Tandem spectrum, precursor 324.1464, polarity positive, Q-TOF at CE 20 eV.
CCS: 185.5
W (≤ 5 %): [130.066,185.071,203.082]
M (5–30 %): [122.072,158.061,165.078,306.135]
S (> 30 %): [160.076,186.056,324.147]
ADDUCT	[M+H]+
FORMULA	C17H17N5O2
PRECURSOR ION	C17H18N5O2+
FRAGMENTS	186.056 C11H8NO2+, 165.078 C7H9N4O+, 160.076 C10H10NO+, 158.061 C10H8NO+, 122.072 C6H8N3+
SMILES	Cc1nc(-c2ccccc2)oc1C(=O)NCc1nc(C2CC2)n[nH]1
